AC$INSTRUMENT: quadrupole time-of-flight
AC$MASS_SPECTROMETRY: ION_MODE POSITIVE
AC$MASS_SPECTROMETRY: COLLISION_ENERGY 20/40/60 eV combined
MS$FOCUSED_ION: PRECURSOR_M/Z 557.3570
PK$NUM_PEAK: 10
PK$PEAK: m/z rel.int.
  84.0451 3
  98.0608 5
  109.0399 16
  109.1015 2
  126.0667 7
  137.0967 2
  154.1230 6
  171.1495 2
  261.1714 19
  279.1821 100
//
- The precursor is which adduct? [2M+H]+
- Empirical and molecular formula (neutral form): C14H22N4O2
- Which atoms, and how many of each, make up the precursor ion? C28H45N8O4+
- Which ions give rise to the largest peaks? 279.1821 C14H23N4O2+, 261.1714 C14H21N4O+, 109.0399 C5H5N2O+
- Tentative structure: c1(C(=O)NC2CCC(=O)NC2C(C)(C)C)n[nH]cc1C
- Known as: N-[(2S,3R)-2-tert-butyl-6-oxopiperidin-3-yl]-4-methyl-1H-pyrazole-3-carboxamide
